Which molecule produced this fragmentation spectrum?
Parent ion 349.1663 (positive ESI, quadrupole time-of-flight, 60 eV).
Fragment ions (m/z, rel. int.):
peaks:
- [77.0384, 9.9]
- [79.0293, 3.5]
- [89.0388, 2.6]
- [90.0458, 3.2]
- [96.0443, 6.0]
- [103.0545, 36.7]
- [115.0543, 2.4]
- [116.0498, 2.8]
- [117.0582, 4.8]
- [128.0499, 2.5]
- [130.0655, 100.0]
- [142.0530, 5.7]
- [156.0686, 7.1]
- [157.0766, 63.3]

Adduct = [M+H]+
Formula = C20H20N4O2
Smiles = c1cncc(OC2CCN(Cc3ccc(Oc4cnccn4)cc3)C2)c1
